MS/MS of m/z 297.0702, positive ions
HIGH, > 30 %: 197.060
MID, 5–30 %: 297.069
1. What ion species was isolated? [M+H]+
2. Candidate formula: C16H12N2O2S
3. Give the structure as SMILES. O=C(Nc1nccs1)c1ccc(Oc2ccccc2)cc1
4. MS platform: Bruker timsTOF Pro 2
5. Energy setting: 20 eV
6. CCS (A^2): 172.0
